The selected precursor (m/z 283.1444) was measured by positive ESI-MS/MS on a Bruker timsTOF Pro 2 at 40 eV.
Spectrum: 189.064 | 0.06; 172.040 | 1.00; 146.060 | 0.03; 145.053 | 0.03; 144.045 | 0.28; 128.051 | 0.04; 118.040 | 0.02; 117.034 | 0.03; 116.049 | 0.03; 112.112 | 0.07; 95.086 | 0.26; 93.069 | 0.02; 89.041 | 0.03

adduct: [M+H-CH3OH]+
neutral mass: 314.1630
formula: C18H22N2O3
rdbe: 9
groups: amide, methoxy, benzene ring, pyridine
smiles: COC1(CNC(=O)c2c[nH]c(=O)c3ccccc23)CCCCC1
name: N-[(1-methoxycyclohexyl)methyl]-1-oxo-1,2-dihydroisoquinoline-4-carboxamide
